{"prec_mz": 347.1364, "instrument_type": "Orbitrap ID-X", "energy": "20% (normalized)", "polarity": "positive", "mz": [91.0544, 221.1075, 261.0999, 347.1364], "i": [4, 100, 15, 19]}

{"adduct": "[M+Na]+", "neutral_mass": "324.1474", "candidate_formulas": "C17H22F2N2S (0.0 ppm), C19H20N2O3 (-0.7 ppm), C14H21ClN6O (+2.0 ppm), C14H29ClN2S2 (+3.4 ppm), C12H17FN8O2 (+4.1 ppm); 21 CHNOPSFCl formulas within 5 ppm", "formula": "C19H20N2O3", "fragments": "261.0999 C15H14N2NaO+; 221.1075 C15H13N2+; 91.0544 C7H7+", "diagnostic_ions": "91.0544 = benzyl/tropylium", "class": "Organoheterocyclic compounds > Benzopyrazoles > Indazoles", "groups": "carboxylic acid, benzene ring, pyrazole", "smiles": "CC(C)(OCc1nn(Cc2ccccc2)c2ccccc12)C(=O)O", "name": "Bindarit"}
